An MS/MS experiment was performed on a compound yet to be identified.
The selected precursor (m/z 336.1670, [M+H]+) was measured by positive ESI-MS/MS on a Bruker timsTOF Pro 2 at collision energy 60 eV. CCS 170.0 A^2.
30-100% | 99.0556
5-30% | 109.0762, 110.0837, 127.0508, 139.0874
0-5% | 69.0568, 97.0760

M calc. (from [M+H]+): 336.1670 - 1.0073 = 335.1597 Da
The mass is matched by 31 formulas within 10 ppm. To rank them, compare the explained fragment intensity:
C15H21N5O4 +1.1 ppm, 100%
C12H22FN5O5 -2.3 ppm, 100%
C10H22ClN9O2 +3.7 ppm, 100%
Coverage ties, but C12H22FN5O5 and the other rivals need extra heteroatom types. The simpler C15H21N5O4 is right (+1.1 ppm; RDBE 8).
Diagnostic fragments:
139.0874 C7H11N2O+, loss of C8H11N3O3
127.0508 C5H7N2O2+, loss of C10H15N3O2
110.0837 C6H10N2+, loss of C9H12N3O4
109.0762 C6H9N2+, loss of C9H13N3O4
99.0556 C4H7N2O+, loss of C11H15N3O3
Formula C15H21N5O4 - structure c1(C)n[nH]c(C)c1C1COCCN1C(=O)CN1C(=O)CN(C)C1=O.
Stereoisomers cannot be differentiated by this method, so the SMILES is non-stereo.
